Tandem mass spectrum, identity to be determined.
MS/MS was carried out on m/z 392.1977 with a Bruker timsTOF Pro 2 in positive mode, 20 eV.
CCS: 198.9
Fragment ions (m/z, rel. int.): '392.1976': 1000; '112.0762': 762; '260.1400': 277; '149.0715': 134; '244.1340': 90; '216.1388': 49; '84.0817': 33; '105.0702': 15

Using [M+H]+, the arithmetic 392.1977 - 1.0073 gives 391.1904 Da for M.
My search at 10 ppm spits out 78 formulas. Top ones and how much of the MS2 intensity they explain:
C16H25N9OS +0.4 ppm, 98%
C20H26FN3O4 -0.8 ppm, 98%
C23H25N3O3 +2.1 ppm, 98%
C13H23F2N9O3 +3.1 ppm, 98%
C18H26ClN7O +4.3 ppm, 98%
Candidate C23H25N3O3 preferred (+2.1 ppm, RDBE 13); candidates such as C16H25N9OS achieve the same coverage only with more heteroatom kinds.
Assign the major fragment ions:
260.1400 C14H18N3O2+, loss of C9H8O
244.1340 C15H18NO2+, loss of C8H8N2O
216.1388 C14H18NO+, loss of C9H8N2O2
149.0715 C8H9N2O+, loss of C15H17NO2
112.0762 C6H10NO+, loss of C17H16N2O2
84.0817 C5H10N+, loss of C18H16N2O3; tetrahydropyridinium (piperidine type)
The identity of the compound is Cc1nc2ccc(NC(=O)C3CCN(C(=O)CCc4ccccc4)CC3)cc2o1, formula C23H25N3O3.
